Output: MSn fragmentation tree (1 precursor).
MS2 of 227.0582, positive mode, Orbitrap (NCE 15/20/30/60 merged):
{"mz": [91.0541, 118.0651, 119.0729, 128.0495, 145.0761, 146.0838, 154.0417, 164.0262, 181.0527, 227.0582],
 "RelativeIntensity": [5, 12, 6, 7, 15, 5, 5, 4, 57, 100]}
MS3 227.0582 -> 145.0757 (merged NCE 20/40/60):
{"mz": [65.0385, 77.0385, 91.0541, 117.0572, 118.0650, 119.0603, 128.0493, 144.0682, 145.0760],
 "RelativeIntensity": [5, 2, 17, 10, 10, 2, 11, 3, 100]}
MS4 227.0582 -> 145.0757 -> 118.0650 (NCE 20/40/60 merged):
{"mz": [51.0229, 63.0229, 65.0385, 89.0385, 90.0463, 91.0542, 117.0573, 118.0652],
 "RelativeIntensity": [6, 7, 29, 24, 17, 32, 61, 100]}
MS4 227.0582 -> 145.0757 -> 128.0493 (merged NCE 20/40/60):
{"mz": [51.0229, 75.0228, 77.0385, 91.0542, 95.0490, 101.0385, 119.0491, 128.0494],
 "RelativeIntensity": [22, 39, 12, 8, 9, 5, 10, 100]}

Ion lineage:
C10H12ClN2O2+ -(CH3ClO2)-> C9H9N2+ -(CHN)-> C8H8N+
C10H12ClN2O2+ -(CH3ClO2)-> C9H9N2+ -(H3N)-> C9H6N+
How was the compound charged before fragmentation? [M+H]+. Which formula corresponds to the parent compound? C10H11ClN2O2. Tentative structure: c1cc(C(=O)O)nc(N2CCCC2)c1Cl.
